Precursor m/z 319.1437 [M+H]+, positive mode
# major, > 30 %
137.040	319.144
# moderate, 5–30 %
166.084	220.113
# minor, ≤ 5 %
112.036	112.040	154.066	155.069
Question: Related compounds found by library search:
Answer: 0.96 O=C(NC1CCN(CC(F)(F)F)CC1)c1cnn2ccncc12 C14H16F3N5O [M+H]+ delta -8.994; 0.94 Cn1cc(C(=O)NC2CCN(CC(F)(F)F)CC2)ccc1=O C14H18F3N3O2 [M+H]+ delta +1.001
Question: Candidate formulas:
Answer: C15H18F4N2O (+2.8 ppm), C8H21F2N6O3P (-5.2 ppm), C9H21ClF2N6O2 (-5.8 ppm), C9H24Cl2N6O2 (+8.3 ppm); 45 CHNOPSFCl formulas within 10 ppm
Question: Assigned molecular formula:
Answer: C15H18F4N2O
Question: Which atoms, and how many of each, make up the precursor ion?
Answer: C15H19F4N2O+
Question: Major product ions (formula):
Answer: 220.113 C13H15FNO+; 166.084 C7H11F3N+; 137.040 C8H6FO+
Question: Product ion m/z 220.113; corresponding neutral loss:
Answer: C2H4F3N
Question: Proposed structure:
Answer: Cc1ccc(F)cc1C(=O)NC1CCN(CC(F)(F)F)CC1
Question: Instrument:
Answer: Bruker timsTOF Pro 2
Question: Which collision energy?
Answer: 20 eV
